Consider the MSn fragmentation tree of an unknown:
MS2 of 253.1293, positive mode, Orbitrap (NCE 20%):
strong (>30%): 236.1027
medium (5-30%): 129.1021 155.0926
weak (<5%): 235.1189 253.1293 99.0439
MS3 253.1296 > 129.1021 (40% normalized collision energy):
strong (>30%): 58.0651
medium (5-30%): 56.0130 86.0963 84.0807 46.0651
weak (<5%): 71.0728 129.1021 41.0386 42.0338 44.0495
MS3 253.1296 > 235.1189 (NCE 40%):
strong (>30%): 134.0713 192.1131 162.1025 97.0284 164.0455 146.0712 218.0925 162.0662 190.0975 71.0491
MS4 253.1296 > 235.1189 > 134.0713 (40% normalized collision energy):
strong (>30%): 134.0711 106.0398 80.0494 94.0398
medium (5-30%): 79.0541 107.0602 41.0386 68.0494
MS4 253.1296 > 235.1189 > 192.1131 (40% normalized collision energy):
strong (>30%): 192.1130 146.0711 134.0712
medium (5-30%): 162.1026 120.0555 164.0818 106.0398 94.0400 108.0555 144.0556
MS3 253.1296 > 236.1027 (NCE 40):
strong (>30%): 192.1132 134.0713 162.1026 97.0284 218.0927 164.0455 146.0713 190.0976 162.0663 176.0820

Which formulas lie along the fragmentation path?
C11H17N4O3+ -(H2O)-> C11H15N4O2+ -(C4H7NO2)-> C7H8N3+
C11H17N4O3+ -(H2O)-> C11H15N4O2+ -(CHNO)-> C10H14N3O+
C11H17N4O3+ -(H3N)-> C11H14N3O3+
Note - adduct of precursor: [M+H]+
What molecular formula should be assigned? C11H16N4O3
Give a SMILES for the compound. CCn1cc(NC(=O)C2CCOC2)c(C(N)=O)n1
